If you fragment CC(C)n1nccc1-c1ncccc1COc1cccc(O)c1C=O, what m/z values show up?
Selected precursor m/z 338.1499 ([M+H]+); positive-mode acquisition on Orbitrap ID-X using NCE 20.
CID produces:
158.0713 = 100.0% "C9H8N3+", 200.1184 = 14.6% "C12H14N3+"
